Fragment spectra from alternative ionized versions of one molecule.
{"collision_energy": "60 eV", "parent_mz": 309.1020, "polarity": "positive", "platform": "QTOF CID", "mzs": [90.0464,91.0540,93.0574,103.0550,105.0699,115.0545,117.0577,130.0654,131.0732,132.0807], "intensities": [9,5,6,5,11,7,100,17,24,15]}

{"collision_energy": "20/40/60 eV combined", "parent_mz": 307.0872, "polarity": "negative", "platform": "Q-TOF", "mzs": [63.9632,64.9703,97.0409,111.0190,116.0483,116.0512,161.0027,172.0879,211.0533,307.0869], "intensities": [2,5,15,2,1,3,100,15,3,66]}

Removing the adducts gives 308.0947 from 309.1020 as [M+H]+, 308.0945 from 307.0872 as [M-H]-.
Formula: C13H16N4O3S
Fragments: from the [M-H]- precursor, 161.0027 C4H5N2O3S-, 116.0512 C8H6N-, 97.0409 C4H5N2O-, 64.9703 HO2S-
Smiles: Cc1onc(N)c1S(=O)(=O)NCc1ccc2c(c1)CNC2
Name: 3-amino-N-[(2,3-dihydro-1H-isoindol-5-yl)methyl]-5-methyl-1,2-oxazole-4-sulfonamide
